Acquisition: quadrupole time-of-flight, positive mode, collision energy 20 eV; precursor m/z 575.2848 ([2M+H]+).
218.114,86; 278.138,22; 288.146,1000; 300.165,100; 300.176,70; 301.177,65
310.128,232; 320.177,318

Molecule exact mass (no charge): 287.1382. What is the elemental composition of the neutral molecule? C14H17N5O2. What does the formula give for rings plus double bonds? 9.
